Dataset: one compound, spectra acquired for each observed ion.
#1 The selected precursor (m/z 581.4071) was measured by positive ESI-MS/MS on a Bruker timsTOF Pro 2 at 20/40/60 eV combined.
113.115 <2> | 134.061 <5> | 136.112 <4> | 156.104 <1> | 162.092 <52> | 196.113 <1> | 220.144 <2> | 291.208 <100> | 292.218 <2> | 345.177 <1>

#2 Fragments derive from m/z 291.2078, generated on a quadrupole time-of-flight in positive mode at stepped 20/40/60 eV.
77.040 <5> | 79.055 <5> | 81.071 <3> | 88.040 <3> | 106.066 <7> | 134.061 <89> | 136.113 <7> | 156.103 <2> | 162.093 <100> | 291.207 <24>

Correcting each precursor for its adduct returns 290.1999 from 581.4071 as [2M+H]+; 290.2005 from 291.2078 as [M+H]+.
FORMULA: C17H26N2O2
FRAGMENTS: from the [M+H]+ precursor, 162.093 C10H12NO+, 136.113 C9H14N+, 134.061 C8H8NO+, 106.066 C7H8N+, 79.055 C6H7+
NAME: 2-cyclobutyl-N-[(1R,2R)-2-hydroxycyclohexyl]-N,1-dimethyl-1H-pyrrole-3-carboxamide
SMILES: CN(C(=O)c1ccn(C)c1C1CCC1)C1CCCCC1O
